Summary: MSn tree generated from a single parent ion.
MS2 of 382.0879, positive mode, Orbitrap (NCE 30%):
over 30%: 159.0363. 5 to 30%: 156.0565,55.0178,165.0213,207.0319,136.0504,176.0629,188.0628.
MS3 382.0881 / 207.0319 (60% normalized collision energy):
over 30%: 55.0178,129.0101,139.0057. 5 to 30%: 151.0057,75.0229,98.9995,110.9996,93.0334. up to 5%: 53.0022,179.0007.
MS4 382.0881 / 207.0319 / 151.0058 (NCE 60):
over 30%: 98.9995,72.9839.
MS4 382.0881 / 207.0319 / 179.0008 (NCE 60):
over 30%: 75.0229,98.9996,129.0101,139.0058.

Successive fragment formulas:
C16H15ClF2N5O2+, minus C6H7F2N3O gives C10H8ClN2O+, minus C3H4O gives C7H4ClN2+
C16H15ClF2N5O2+, minus C6H7F2N3O gives C10H8ClN2O+, minus C2H4 gives C8H4ClN2O+
Q: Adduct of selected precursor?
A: [M+H]+
Q: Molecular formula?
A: C16H14ClF2N5O2
Q: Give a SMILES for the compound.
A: Cn1cc(C(=O)NCCc2nc(-c3ccc(Cl)cc3)no2)c(C(F)F)n1
